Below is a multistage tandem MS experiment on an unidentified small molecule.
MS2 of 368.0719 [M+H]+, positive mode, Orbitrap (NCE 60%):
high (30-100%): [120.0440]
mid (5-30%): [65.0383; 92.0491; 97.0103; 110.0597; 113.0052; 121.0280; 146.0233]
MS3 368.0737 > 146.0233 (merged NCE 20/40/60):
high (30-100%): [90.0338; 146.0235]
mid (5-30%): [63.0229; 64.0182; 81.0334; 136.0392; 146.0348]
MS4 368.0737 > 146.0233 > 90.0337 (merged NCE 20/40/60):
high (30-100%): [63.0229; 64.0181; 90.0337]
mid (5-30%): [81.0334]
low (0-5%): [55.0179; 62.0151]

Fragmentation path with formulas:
C15H18N3O4S2+ -(C7H14N2O2S2)-> C8H4NO2+ -(C2O2)-> C6H4N+
Which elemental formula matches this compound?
C15H17N3O4S2
2D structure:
CCNC(=O)c1ccc(NC(=O)Cc2ccc(S(N)(=O)=O)s2)cc1
